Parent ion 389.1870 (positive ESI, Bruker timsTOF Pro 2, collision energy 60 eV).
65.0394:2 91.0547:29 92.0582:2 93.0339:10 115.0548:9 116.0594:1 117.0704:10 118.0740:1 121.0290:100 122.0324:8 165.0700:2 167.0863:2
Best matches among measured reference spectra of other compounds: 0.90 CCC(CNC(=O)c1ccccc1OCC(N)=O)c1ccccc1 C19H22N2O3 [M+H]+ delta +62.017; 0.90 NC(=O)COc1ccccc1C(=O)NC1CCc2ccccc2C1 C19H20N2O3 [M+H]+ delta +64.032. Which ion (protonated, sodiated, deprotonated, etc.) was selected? [M+H]+. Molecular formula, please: C24H24N2O3. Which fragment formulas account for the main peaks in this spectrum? 121.0290 C7H5O2+, 117.0704 C9H9+, 115.0548 C9H7+, 93.0339 C6H5O+, 91.0547 C7H7+. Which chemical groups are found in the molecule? amide; benzene ring. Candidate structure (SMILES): CC(NC(=O)c1ccccc1OCC(N)=O)C(c1ccccc1)c1ccccc1.
